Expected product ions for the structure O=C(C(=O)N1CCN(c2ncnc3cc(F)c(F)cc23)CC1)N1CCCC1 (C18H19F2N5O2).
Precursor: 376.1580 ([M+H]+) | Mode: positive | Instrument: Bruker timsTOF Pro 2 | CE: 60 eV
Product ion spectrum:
70.0289 10
70.0649 9
98.0602 100
164.0316 13
165.0266 26
181.0580 76
195.1142 8
206.0530 13
208.0690 37
224.0633 9
234.0842 14
235.0824 8
